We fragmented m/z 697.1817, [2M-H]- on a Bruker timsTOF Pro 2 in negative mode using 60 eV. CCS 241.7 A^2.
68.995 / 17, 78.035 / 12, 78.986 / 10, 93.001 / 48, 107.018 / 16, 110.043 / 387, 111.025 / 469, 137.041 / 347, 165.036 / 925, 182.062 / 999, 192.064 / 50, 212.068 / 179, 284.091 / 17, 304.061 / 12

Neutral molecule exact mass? 349.0937
What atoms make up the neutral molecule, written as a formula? C15H15F4NO4
Key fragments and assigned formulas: 182.062 C9H9FNO2-, 165.036 C9H6FO2-, 111.025 C6H4FO-
Which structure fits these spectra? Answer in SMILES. CC(Oc1cccc(F)c1)C(=O)N1CCC(C(=O)O)(C(F)(F)F)C1
